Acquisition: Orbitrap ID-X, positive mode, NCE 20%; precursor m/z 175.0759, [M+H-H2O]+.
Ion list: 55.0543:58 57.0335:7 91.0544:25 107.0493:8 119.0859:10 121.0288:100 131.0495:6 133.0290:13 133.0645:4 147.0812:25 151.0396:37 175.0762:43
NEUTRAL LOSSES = CO (carbon monoxide) to 147.0812
FORMULA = C11H12O3
SMILES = O=C(O)c1ccccc1OC1CCC1
NAME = 2-cyclobutoxybenzoic acid
